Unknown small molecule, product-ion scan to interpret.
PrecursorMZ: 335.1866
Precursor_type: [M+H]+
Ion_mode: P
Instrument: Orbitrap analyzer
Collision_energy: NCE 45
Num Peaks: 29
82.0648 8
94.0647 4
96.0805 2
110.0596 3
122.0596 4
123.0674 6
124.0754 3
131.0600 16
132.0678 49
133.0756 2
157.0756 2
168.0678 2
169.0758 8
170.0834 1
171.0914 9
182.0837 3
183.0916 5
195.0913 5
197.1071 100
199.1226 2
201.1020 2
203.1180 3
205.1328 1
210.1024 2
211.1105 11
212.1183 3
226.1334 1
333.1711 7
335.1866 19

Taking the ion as [M+H]+, the neutral mass is 335.1866 - 1.0073 = 334.1793 Da.
A 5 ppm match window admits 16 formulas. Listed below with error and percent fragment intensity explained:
C20H22N4O -0.1 ppm, 100%
C12H24ClFN8 -1.0 ppm, 69%
C10H20F2N10O +1.1 ppm, 94%
C17H23FN4O2 -3.5 ppm, 97%
C13H19FN10 +4.5 ppm, 89%
Result: C20H22N4O explains the most MS/MS signal at -0.1 ppm, RDBE 12.
Explained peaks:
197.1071 C13H13N2+, loss of C7H10N2O
195.0913 C13H11N2+, loss of C7H12N2O
171.0914 C11H11N2+, loss of C9H12N2O
169.0758 C11H9N2+, loss of C9H14N2O
132.0678 C8H8N2+, loss of C12H15N2O
131.0600 C8H7N2+, loss of C12H16N2O
82.0648 C5H8N+, loss of C15H15N3O
Pieces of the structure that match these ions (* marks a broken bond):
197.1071 *CCC(CC*)c1ccc2cccnc2n1
195.0913 *CCC(CC*)c1ccc2cccnc2n1
131.0600 *c1ccc2cccnc2n1
82.0648 *C1CCN(*)CC1
Final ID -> Cn1ccc(CN2CCC(c3ccc4cccnc4n3)CC2)cc1=O | C20H22N4O
